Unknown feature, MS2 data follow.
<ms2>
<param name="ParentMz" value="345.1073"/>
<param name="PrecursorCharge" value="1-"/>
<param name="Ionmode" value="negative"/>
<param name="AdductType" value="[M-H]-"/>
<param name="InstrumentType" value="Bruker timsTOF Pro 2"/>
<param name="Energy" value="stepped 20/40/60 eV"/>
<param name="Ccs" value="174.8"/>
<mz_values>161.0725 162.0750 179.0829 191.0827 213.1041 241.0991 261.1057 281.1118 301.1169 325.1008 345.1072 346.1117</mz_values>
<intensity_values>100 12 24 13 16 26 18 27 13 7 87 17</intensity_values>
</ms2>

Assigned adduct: [M-H]-. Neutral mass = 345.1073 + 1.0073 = 346.1146 Da.
Taking C15H17F3N2O4 from the 88 candidates at 10 ppm (+1.5 ppm error, RDBE 7).
Sub-formulas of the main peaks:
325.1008 C15H15F2N2O4-, loss of hydrogen fluoride (FH)
301.1169 C14H16F3N2O2-, loss of carbon dioxide (CO2)
191.0827 C10H11N2O2-, loss of C5H5F3O2
179.0829 C9H11N2O2-, loss of C6H5F3O2
161.0725 C9H9N2O-, loss of C6H7F3O3
The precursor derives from (3S,4S)-1-[2-hydroxy-6-(propan-2-yl)pyridine-4-carbonyl]-4-(trifluoromethyl)pyrrolidine-3-carboxylic acid (C15H17F3N2O4), SMILES CC(C)c1cc(C(=O)N2CC(C(=O)O)C(C(F)(F)F)C2)cc(O)n1.
